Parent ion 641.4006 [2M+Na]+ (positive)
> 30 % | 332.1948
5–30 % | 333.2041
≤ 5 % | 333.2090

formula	C16H27N3O3
precursor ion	C32H54N6NaO6+
rdbe	5
instrument	Bruker timsTOF Pro 2
collision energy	20 eV
ccs	242.6
